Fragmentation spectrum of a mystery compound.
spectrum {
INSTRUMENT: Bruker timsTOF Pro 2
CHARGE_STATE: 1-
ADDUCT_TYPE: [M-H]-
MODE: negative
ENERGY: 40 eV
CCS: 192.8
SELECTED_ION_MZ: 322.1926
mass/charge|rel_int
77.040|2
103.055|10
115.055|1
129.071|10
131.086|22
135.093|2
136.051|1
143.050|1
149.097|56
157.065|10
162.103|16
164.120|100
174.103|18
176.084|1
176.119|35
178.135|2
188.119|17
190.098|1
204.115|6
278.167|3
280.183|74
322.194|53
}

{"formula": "C20H25N3O", "smiles": "Cn1nc(C2CCCC2)cc1NC(=O)CC1CC1c1ccccc1"}
